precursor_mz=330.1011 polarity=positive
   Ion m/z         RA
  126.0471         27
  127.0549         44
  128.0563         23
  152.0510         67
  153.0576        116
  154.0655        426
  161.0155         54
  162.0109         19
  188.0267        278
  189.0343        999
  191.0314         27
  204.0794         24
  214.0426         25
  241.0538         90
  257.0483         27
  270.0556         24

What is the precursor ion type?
[M+H]+
Which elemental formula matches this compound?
C17H16ClN3O2
Write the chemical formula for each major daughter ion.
241.0538 C14H10ClN2+; 188.0267 C11H7ClN+; 154.0655 C11H8N+; 153.0576 C11H7N+; 152.0510 C11H6N+
Identify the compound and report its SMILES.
NC(=O)C1(NC(=O)c2cncc(-c3ccc(Cl)cc3)c2)CCC1
Assigned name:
N-(1-carbamoylcyclobutyl)-5-(4-chlorophenyl)pyridine-3-carboxamide
Instrument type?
Bruker timsTOF Pro 2
Energy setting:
60 eV
Collision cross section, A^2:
186.1
